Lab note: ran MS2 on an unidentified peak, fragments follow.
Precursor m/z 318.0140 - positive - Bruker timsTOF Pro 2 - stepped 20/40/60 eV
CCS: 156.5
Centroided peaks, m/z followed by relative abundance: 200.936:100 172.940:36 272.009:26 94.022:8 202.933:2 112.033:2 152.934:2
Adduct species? [M+H]+
Candidate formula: C12H13BrFNO3
What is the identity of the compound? (2R)-2-[(2-bromo-5-fluorophenyl)formamido]-3-methylbutanoic acid
Q: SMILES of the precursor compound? CC(C)C(NC(=O)c1cc(F)ccc1Br)C(=O)O
